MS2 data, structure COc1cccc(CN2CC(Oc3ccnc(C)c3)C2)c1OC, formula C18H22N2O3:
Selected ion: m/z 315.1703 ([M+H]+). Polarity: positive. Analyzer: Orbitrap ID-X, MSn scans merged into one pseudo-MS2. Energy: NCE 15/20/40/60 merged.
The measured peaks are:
206.118  7 | 151.075  100 | 135.044  6 | 108.057  6 |
107.049  28 | 105.033  10 | 91.054  5 | 90.046  5 |
89.038  5 | 79.054  8 | 78.046  6 | 77.038  5
